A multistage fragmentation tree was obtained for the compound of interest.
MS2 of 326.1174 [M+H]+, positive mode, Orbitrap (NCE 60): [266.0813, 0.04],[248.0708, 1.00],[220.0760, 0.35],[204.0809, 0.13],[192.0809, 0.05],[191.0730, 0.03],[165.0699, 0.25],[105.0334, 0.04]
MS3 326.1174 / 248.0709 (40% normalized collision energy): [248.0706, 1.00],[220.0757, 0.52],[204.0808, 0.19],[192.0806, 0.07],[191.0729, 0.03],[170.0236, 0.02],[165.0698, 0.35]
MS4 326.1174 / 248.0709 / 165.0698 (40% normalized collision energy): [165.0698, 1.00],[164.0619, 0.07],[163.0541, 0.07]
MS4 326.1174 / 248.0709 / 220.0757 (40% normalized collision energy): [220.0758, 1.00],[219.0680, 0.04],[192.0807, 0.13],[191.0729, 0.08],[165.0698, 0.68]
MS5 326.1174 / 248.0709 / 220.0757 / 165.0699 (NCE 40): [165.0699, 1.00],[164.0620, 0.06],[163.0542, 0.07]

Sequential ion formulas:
C22H16NO2+, minus C6H6 gives C16H10NO2+, minus CO gives C15H10NO+, minus C2HNO gives C13H9+
Q: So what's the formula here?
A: C22H15NO2
Q: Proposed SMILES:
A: O=C(c1ccccc1)c1c(-c2ccccc2)[nH]c2ccccc2c1=O
